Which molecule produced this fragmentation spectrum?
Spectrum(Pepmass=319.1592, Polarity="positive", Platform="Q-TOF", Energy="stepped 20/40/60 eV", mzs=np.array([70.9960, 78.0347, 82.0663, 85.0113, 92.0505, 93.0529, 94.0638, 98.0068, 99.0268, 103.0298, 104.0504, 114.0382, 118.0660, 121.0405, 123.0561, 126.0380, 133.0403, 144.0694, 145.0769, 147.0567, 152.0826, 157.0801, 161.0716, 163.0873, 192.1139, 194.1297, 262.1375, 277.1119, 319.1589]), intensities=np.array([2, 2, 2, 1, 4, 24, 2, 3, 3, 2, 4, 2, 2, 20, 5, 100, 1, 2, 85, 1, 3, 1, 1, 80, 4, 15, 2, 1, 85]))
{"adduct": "[M+H]+", "neutral_mass": "318.1514", "formula": "C16H22N4OS", "rdbe": "8", "smiles": "CCc1ncc(CN(C)C(=O)c2cccnc2NC(C)C)s1", "name": "N-[(2-ethyl-1,3-thiazol-5-yl)methyl]-N-methyl-2-[(propan-2-yl)amino]pyridine-3-carboxamide"}
